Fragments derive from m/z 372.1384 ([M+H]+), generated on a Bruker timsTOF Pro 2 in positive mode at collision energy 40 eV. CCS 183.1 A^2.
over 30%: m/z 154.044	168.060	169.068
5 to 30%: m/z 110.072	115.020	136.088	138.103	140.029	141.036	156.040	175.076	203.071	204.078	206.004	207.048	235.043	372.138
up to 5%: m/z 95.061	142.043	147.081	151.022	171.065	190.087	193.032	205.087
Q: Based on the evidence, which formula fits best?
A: C19H21N3O3S
Q: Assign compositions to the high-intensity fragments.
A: 235.043 C12H11O3S+, 207.048 C11H11O2S+, 175.076 C11H11O2+, 168.060 C7H10N3S+, 154.044 C6H8N3S+, 138.103 C7H12N3+, 136.088 C7H10N3+, 110.072 C5H8N3+
Q: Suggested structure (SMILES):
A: CCc1cc2c(CSc3nnc(C4CC4)n3CC)cc(=O)oc2cc1O
